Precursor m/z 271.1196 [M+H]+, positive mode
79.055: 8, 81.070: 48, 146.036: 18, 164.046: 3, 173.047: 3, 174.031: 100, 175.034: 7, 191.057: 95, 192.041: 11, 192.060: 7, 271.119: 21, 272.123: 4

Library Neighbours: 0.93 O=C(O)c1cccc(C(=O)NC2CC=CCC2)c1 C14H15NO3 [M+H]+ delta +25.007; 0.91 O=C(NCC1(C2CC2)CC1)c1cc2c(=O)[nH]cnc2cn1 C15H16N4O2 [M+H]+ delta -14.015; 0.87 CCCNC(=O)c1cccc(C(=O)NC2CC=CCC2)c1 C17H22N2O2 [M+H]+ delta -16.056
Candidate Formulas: C8H20Cl2N6 (-1.2 ppm), C11H15FN4O3 (-1.8 ppm), C14H14N4O2 (+2.4 ppm), C9H14F4N4O (+7.2 ppm); 21 CHNOPSFCl formulas within 10 ppm
Formula: C14H14N4O2
Fragments: 191.057 C8H7N4O2+; 174.031 C8H4N3O2+; 81.070 C6H9+
Smiles: O=C(NC1CC2CC2C1)c1cc2c(=O)[nH]cnc2cn1
Instrument: Bruker timsTOF Pro 2
Collision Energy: 20 eV
Ccs: 242.2
